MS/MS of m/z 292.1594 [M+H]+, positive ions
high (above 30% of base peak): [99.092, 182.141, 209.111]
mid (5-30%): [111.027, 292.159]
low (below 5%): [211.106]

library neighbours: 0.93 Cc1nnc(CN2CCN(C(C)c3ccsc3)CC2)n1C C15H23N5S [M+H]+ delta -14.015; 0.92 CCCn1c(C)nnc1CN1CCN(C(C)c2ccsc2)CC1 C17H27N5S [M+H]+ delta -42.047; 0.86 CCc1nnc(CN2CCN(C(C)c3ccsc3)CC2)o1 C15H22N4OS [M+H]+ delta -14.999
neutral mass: 291.1518
formula: C14H21N5S
smiles: CC(c1ccsc1)N1CCN(Cc2nncn2C)CC1
instrument: Bruker timsTOF Pro 2
collision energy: 20 eV
ccs: 163.2
